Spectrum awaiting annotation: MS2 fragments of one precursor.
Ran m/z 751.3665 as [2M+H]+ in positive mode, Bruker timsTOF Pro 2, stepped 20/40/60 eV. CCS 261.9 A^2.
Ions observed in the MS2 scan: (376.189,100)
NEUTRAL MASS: 375.1808
PRECURSOR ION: C40H43N14O2+
FRAGMENTS: 376.189 C20H22N7O+
FORMULA: C20H21N7O
RDBE: 14
GROUPS: amide, benzene ring, pyridine, piperidine, imidazole
NAME: 2-[(1-{3-methyl-3H-[1,2,3]triazolo[4,5-b]pyridine-7-carbonyl}piperidin-4-yl)methyl]-1H-1,3-benzodiazole
SMILES: Cn1nnc2c(C(=O)N3CCC(Cc4nc5ccccc5[nH]4)CC3)ccnc21
